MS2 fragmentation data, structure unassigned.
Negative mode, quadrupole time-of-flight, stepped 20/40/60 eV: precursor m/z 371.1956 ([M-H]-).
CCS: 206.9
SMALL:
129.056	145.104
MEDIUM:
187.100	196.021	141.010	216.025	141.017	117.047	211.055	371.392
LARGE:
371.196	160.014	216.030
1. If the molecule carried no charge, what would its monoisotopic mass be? 372.2025
2. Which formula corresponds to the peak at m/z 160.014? C7H3F3O-
3. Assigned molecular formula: C19H27F3N2O2
4. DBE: 6
5. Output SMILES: CCC1CCCN(C(C)(C)CNC(=O)c2cc(O)ccc2C(F)(F)F)C1
